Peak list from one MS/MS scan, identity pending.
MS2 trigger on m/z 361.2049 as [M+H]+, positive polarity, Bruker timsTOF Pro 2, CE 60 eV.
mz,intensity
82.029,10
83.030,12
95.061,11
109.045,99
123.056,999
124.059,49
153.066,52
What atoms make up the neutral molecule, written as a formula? C19H25FN4O2. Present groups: amide, methoxy, tertiary amine, benzene ring, pyrazole, aryl fluoride. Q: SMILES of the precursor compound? COCc1nn(C)cc1C(=O)N1CCCN(Cc2ccc(F)cc2)CC1.
